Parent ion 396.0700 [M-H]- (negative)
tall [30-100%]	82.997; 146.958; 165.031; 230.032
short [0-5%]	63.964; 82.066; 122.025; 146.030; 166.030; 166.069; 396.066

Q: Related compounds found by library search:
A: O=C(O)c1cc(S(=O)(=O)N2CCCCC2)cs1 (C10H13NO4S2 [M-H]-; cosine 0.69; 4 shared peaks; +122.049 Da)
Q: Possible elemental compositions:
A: C9H25ClN5O4PS2 (-0.3 ppm), C16H17ClFN5O2S (-0.7 ppm), C16H19N3O5S2 (+1.7 ppm), C11H21ClFNO11 (-3.6 ppm), C11H23Cl2FN3O5P (+9.2 ppm); 191 CHNOPSFCl formulas within 10 ppm
Q: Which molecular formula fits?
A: C16H19N3O5S2
Q: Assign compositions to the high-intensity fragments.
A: 230.032 C9H12NO2S2-, 165.031 C7H5N2O3-, 146.958 C4H3O2S2-, 82.997 C4H3S-
Q: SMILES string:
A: C(=O)(NCc1ccc(C(N)=O)o1)c1sccc1S(=O)(=O)N1CCCCC1
Q: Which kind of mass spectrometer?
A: Bruker timsTOF Pro 2
Q: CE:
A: stepped 20/40/60 eV
Q: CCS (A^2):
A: 189.6
